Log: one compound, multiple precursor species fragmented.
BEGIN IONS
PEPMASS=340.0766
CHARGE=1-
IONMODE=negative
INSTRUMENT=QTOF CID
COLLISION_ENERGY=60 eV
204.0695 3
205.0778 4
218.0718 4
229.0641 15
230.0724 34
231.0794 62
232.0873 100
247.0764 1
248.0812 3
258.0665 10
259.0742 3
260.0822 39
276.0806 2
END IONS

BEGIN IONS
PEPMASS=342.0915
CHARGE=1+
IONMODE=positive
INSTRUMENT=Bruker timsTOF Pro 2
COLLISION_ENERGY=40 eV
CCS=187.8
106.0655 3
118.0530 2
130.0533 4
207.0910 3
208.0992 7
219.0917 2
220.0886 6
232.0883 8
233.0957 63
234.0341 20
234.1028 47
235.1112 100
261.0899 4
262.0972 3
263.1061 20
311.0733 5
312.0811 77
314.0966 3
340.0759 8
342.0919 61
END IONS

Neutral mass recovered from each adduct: 341.0839 from 340.0766 as [M-H]-; 341.0842 from 342.0915 as [M+H]+.
1. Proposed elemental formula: C17H15N3O3S
2. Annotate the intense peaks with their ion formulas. from the [M+H]+ precursor, 312.0811 C16H14N3O2S+, 263.1061 C16H13N3O+, 234.1028 C15H12N3+, 232.0883 C15H10N3+, 220.0886 C14H10N3+
3. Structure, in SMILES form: O=S(C)(=O)c1ccc2ncnc(Nc3ccc4c(c3)COC4)c2c1
